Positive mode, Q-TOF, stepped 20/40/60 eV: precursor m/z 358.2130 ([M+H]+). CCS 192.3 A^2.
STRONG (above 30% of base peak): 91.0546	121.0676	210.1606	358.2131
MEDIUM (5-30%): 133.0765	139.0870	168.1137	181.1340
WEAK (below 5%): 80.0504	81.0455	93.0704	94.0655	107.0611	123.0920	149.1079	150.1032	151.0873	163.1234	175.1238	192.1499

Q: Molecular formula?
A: C20H27N3O3
Q: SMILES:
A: C1C(CO)C(c2cnn(C(C)C)c2)CN1C(=O)Cc1ccccc1OC
